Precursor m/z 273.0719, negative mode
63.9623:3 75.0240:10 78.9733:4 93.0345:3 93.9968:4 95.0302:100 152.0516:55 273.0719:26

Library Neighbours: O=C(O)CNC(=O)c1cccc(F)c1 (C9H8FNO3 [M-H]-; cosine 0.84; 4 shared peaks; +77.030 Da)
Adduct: [M-H]-
Formula: C11H15FN2O3S
Fragments: 152.0516 C8H7FNO-, 95.0302 C6H4F-, 75.0240 C6H3-
Smiles: CN(CCNS(C)(=O)=O)C(=O)c1ccc(F)cc1
Instrument: Orbitrap ID-X, MSn scans merged into one pseudo-MS2
Collision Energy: stepped or merged NCE 20/30/40/60
